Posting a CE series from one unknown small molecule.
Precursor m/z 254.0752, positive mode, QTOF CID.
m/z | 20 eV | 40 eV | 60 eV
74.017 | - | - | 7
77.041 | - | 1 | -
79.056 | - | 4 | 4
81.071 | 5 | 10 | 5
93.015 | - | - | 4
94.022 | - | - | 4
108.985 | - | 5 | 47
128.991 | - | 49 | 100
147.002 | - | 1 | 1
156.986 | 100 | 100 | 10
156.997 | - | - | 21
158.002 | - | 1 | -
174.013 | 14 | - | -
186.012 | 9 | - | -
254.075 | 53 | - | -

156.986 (C7H3ClFO+) rules the low-energy spectrum, and 128.991 (C6H3ClF+) rules the high-energy one.
Adduct: [M+H-H2O]+
Formula: C13H15ClFNO2
Smiles: C1CCCC1(O)CNC(=O)c1ccc(Cl)c(F)c1
